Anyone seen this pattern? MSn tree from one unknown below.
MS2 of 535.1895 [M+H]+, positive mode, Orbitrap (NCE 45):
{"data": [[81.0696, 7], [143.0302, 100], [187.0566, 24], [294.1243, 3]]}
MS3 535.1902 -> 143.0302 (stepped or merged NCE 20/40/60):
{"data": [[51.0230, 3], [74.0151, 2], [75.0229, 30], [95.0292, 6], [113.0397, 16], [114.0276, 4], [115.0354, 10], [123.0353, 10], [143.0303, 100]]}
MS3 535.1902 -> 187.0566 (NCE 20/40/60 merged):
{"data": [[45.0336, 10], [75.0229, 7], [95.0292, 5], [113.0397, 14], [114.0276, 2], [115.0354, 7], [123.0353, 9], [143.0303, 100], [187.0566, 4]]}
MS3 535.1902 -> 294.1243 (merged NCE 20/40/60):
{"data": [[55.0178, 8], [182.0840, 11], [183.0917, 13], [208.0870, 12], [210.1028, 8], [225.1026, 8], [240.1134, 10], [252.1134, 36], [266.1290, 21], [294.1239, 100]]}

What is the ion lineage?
C27H25F2N6O4+ -(C20H20N6O3)-> C7H5F2O+
C27H25F2N6O4+ -(C18H16N6O2)-> C9H9F2O2+
Formula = C27H24F2N6O4
Class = Indazoles
Smiles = c1cncc(OC)c1Nc1nc(-c2nn(Cc3c(F)cc(OCCO)cc3F)c3ccccc23)ncc1OC
